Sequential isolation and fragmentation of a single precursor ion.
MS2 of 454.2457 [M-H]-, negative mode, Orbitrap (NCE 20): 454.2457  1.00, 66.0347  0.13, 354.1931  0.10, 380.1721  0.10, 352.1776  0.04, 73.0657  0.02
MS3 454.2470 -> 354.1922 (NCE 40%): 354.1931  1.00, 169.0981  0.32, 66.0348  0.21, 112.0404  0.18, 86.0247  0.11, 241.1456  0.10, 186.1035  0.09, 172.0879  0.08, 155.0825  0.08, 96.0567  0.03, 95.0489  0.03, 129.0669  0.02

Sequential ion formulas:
C24H32N5O4- -(C5H8O2)-> C19H24N5O2-
Proposed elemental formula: C24H33N5O4
Q: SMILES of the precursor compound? Cc1cc(N2CCN(C3CC(C(=O)O)N(C(=O)OC(C)(C)C)C3)CC2)n(-c2ccccc2)n1
